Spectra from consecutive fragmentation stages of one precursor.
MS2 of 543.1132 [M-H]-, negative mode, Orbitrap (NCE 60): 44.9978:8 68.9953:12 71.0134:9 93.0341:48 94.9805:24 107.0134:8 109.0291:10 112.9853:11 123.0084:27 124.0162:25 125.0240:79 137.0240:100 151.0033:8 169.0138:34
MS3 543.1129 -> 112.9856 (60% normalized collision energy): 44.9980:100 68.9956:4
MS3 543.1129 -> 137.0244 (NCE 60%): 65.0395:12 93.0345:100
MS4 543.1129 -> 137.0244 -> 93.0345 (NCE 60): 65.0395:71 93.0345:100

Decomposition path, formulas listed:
C26H23O13- -(C19H18O10)-> C7H5O3- -(CO2)-> C6H5O-
FORMULA	C26H24O13
NAME	hyemaloside B
SMILES	O=C(OCC1OC(Oc2ccc(O)cc2)C(OC(=O)c2cc(O)c(O)c(O)c2)C(O)C1O)c1ccc(O)cc1
